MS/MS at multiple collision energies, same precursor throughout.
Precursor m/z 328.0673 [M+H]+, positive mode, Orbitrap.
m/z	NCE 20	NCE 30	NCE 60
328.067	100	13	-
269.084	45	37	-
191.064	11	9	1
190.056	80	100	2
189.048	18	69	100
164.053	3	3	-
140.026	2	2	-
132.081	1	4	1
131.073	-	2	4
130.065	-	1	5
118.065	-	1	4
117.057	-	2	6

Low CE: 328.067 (C17H15ClN3S+) most intense. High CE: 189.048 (C10H9N2S+) most intense.
formula	C17H14ClN3S
smiles	Clc1ccccc1C=NN=c1scc(C)n1-c1ccccc1
